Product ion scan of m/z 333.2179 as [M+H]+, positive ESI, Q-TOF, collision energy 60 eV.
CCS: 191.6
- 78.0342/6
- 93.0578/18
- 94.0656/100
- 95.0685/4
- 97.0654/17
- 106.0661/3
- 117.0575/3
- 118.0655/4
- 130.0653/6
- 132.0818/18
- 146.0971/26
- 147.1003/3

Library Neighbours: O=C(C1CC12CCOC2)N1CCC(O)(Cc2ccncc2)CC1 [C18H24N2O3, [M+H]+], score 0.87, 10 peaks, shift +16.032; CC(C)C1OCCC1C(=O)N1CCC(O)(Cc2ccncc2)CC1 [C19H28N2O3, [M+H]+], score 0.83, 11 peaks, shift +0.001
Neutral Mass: 332.2100
Candidate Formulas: C19H28N2O3 (+1.9 ppm), C17H30F2N2S (+2.5 ppm), C14H26F2N6O (-9.0 ppm), C15H24N8O (+10.0 ppm); 19 CHNOPSFCl formulas within 10 ppm
Formula: C19H28N2O3
Smiles: CC1OC(C)C(C(=O)N2CCC(O)(Cc3ccncc3)CC2)C1C
